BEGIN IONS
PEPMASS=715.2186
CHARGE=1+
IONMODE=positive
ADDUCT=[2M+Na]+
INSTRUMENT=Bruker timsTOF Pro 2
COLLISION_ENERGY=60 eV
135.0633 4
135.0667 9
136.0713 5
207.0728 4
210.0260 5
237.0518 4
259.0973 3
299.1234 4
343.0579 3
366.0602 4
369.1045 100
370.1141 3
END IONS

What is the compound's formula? C15H17F3N2O4. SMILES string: c1ccc(OC(C)C(=O)N2CCOC(C(N)=O)C2)c(C(F)(F)F)c1.
